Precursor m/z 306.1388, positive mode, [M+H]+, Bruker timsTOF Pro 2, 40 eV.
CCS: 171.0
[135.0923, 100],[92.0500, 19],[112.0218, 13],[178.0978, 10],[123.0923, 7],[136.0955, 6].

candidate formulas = C15H25Cl2NO (+0.7 ppm), C14H25ClNO2P (+1.2 ppm), C14H19N5OS (+1.6 ppm), C9H14F3N9 (-3.0 ppm); 27 CHNOPSFCl formulas within 10 ppm
formula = C14H19N5OS
fragments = 135.0923 C8H11N2+; 112.0218 C5H6NS+; 92.0500 C6H6N+
smiles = Cc1cnc(CNC(=O)NCc2cccnc2N(C)C)s1
name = 1-{[2-(dimethylamino)pyridin-3-yl]methyl}-3-[(5-methyl-1,3-thiazol-2-yl)methyl]urea
